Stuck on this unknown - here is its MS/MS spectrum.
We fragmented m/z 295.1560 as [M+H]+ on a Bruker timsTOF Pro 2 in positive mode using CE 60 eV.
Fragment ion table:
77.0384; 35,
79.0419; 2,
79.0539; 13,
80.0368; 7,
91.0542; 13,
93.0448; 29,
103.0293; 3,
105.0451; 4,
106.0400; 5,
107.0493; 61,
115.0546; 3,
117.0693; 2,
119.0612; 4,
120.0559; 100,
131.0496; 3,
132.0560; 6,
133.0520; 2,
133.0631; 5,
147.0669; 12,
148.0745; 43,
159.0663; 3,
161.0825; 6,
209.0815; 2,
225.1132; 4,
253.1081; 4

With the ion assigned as [M+H]+, the free molecule has mass 295.1560 - 1.0073 = 294.1487.
Formula: C17H18N4O, +2.3 ppm, RDBE 11 (one of 21 candidates at 10 ppm).
Main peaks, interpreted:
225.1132 C13H13N4+, loss of C4H6O
161.0825 C8H9N4+, loss of C9H10O
147.0669 C7H7N4+, loss of C10H12O
132.0560 C7H6N3+, loss of C10H13NO
120.0559 C6H6N3+, loss of C11H13NO
107.0493 C7H7O+, loss of C10H12N4
91.0542 C7H7+, loss of C10H12N4O; benzyl/tropylium
79.0539 C6H7+, loss of C11H12N4O
77.0384 C6H5+, loss of C11H14N4O; phenyl
Interpreted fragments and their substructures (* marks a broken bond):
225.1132 *c1cccc(CNc2cnc3[nH]nc(*)c3c2)c1
161.0825 *CNc1cnc2[nH]nc(C)c2c1
147.0669 *Nc1cnc2[nH]nc(C)c2c1
132.0560 *c1cnc2[nH]nc(C)c2c1
Final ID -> c1(CNc2cnc3[nH]nc(C)c3c2)cccc(OCC=C)c1 | C17H18N4O
